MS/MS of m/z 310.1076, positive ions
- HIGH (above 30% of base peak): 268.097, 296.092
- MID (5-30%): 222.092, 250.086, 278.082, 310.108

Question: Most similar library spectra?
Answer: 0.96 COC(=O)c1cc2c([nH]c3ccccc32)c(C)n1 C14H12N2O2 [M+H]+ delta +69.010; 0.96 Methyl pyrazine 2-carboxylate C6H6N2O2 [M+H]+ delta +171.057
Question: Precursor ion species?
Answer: [M+H]+
Question: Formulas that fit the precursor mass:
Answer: C18H15NO4 (+0.7 ppm), C16H17F2NOS (+1.4 ppm), C13H24ClNOS2 (+5.0 ppm); 22 CHNOPSFCl formulas within 5 ppm
Question: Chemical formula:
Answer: C18H15NO4
Question: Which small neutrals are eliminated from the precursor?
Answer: CH4O (methanol) to 278.082
Question: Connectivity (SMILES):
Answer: COC(=O)c1nc(C)c2cc(Oc3ccccc3)ccc2c1O
Question: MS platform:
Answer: Orbitrap ID-X
Question: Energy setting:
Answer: 30% (normalized)
